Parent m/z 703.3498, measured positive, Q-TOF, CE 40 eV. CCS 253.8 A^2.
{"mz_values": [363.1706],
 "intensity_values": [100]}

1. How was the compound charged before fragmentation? [2M+Na]+
2. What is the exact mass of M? 340.1798
3. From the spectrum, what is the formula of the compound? C17H25FN2O4
4. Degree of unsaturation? 6
